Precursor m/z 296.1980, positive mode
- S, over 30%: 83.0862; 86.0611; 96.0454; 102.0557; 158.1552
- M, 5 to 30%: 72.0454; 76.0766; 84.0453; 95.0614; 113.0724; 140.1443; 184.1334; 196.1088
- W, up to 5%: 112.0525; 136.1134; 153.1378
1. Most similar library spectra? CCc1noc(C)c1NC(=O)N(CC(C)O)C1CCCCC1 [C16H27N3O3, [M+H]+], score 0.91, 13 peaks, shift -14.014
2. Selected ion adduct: [M+H]+
3. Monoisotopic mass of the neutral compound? 295.1896
4. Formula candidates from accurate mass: C12H26FN3O4 (0.0 ppm), C8H25N9OS (+1.5 ppm), C15H25N3O3 (+3.8 ppm), C12H29N3O3S (-7.6 ppm), C10H23F2N7O (-8.4 ppm); 15 CHNOPSFCl formulas within 10 ppm
5. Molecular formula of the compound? C15H25N3O3
6. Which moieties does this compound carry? alcohol, urea
7. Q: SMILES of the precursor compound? Cc1noc(C)c1NC(=O)N(CC(C)O)C1CCCCC1
8. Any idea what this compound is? 1-cyclohexyl-3-(3,5-dimethyl-1,2-oxazol-4-yl)-1-(2-hydroxypropyl)urea
9. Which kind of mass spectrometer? Bruker timsTOF Pro 2
10. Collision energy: 40 eV
11. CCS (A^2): 173.6
